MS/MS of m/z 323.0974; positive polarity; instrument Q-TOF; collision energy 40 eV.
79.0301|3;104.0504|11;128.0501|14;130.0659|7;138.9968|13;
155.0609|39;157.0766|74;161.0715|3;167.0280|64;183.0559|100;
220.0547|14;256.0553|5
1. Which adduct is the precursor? [M+H]+
2. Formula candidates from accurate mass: C15H19N2O2PS (-1.1 ppm), C17H14N4OS (+4.0 ppm), C13H20Cl2F4 (+7.2 ppm), C18H15N2O2P (+9.3 ppm); 71 CHNOPSFCl formulas within 10 ppm
3. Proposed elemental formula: C17H14N4OS
4. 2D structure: c1sc(NC(=O)c2cnc(-c3ccccc3)nc2)nc1C1CC1
